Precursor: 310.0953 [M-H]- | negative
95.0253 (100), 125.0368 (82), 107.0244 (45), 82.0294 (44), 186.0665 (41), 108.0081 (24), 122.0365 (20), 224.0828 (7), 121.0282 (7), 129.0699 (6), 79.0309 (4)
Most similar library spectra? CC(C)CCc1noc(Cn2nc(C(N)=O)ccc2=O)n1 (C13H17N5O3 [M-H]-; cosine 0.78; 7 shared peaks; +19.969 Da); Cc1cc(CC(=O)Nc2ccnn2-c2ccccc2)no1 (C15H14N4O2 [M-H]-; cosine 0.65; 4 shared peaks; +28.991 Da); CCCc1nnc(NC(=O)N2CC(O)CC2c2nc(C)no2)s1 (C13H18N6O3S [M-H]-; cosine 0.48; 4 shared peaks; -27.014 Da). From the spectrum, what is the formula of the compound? C15H13N5O3. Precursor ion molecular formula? C15H12N5O3-. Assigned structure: Cc1ccc(-c2noc(Cn3nc(C(N)=O)ccc3=O)n2)cc1. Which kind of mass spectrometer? Bruker timsTOF Pro 2. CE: 20/40/60 eV combined. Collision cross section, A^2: 173.8.
